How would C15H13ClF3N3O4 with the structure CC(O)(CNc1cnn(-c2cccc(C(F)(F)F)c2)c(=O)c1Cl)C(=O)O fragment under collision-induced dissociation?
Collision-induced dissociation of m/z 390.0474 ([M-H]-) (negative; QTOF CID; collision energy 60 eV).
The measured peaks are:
185.0341(100),
218.0003(53),
160.0379(42),
74.9649(26),
73.9813(21),
177.9862(18),
197.9930(17),
288.0159(11) <C11H6ClF3N3O->,
212.0451(8),
225.0279(5),
87.0098(5) <C3H3O3->
Collision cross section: 188.0
